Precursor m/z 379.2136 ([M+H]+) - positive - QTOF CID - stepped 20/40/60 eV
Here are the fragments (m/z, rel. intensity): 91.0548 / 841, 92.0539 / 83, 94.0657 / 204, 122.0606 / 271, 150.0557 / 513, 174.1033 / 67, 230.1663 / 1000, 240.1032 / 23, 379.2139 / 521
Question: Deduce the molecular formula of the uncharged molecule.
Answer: C22H26N4O2
Question: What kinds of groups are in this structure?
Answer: amide; benzene ring; pyridine; pyrazole
Question: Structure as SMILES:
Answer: Cc1ccn(CC(=O)Nc2cc(C(C)(C)C)nn2Cc2ccccc2)c(=O)c1
